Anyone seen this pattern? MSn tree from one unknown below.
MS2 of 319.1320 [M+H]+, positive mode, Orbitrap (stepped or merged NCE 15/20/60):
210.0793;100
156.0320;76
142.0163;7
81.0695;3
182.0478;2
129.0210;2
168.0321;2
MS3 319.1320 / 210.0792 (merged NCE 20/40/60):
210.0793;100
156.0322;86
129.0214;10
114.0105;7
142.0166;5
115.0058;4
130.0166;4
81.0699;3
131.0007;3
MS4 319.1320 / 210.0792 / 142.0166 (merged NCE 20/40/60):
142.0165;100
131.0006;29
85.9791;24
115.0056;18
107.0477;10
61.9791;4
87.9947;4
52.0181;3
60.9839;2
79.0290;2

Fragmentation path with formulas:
C16H20ClN4O+, minus C6H7NO gives C10H13ClN3+, minus C5H8 gives C5H5ClN3+
FORMULA: C16H19ClN4O
NAME: 5-chloro-2-(3-{[(6-methylpyridin-2-yl)oxy]methyl}piperidin-1-yl)pyrimidine
SMILES: Cc1cccc(OCC2CCCN(c3ncc(Cl)cn3)C2)n1
